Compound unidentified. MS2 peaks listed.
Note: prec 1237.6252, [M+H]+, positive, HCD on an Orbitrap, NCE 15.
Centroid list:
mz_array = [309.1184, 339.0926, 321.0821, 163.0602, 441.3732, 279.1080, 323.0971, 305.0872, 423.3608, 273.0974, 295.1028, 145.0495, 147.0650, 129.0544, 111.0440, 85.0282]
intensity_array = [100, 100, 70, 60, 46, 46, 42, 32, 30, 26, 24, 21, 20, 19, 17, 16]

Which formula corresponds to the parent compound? C59H96O27
Output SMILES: CC1OC(OC2C(OC3C(O)C(C(=O)O)OC(OC4CCC5(C)C(CCC6(C)C5CCC57OCC8(CCC(C)(C)CC85)C(O)CC67C)C4(C)C)C3OC3OC(CO)C(OC4OCC(O)C(O)C4O)C(O)C3O)OC(CO)C(O)C2O)C(O)C(O)C1O
Name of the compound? Primulic acid 2
